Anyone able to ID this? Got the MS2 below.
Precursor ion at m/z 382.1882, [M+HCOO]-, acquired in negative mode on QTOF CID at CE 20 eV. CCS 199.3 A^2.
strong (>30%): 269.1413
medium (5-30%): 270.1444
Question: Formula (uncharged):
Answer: C19H23N5O
Question: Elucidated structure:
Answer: CCN(CC(C)C#N)C(=O)CNc1ccc(-c2nccc(C)n2)cc1
